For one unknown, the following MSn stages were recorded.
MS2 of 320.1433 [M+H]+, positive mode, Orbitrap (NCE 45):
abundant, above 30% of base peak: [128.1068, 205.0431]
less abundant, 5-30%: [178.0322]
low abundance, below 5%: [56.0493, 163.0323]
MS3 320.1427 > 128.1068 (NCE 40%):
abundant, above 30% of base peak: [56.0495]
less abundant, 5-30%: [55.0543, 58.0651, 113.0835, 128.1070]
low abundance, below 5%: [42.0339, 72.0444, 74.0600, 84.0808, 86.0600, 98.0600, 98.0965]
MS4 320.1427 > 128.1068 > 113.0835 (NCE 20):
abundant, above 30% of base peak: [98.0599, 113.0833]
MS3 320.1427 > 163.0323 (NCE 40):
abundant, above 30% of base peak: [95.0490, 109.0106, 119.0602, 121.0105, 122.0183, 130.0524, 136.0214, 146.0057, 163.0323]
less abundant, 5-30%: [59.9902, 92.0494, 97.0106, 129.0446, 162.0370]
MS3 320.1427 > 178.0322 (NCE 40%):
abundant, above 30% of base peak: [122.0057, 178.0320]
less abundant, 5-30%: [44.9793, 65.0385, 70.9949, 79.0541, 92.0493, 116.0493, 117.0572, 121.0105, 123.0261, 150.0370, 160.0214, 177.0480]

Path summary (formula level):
C16H22N3O2S+ -(C9H8N2OS)-> C7H14NO+ -(CH3)-> C6H11NO+
C16H22N3O2S+ -(C8H15NO2)-> C8H7N2S+
1. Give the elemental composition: C16H21N3O2S
2. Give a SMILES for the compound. CC1OCCN(Cc2nc3sc4c(c3c(=O)[nH]2)CCC4)C1C
